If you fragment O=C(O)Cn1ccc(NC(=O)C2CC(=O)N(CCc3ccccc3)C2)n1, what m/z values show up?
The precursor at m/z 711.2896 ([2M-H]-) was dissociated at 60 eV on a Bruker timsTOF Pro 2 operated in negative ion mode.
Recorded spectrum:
98.0238  8 C4H4NO2-
127.0510  100 C5H7N2O2-
178.0614  4 C8H8N3O2-
207.0886  51 C9H11N4O2-
214.0883  5 C13H12NO2-
231.1139  15 C13H15N2O2-
256.1102  2
CCS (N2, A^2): 256.6
